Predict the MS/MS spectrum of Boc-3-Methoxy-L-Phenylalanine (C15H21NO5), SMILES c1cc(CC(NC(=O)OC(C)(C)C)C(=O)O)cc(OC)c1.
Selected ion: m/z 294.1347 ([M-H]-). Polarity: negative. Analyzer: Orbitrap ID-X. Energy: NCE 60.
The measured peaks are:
m/z 41.9980,1.00 92.0262,0.06 106.0418,0.41 121.0288,0.23 121.0652,0.81 165.0547,0.03 177.0549,0.07.
